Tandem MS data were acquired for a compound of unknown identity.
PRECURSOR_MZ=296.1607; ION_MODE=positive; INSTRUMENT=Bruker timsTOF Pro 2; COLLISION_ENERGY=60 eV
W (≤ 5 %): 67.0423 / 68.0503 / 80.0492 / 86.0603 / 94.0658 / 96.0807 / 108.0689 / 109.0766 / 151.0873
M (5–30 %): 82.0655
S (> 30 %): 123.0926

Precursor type [M+H]+; M(neutral) = 296.1607 - 1.0073 = 295.1534 Da.
Accurate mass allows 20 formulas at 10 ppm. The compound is C14H21N3O4 (+0.7 ppm, 6 rings plus double bonds).
Can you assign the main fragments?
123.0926 C7H11N2+, loss of C7H11NO4
86.0603 C4H8NO+, loss of C10H14N2O3
82.0655 C5H8N+, loss of C9H14N2O4
Conclusion: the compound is Cc1nn(C)c(C)c1CC(=O)N1CCOCC1CC(=O)O, formula C14H21N3O4.
Why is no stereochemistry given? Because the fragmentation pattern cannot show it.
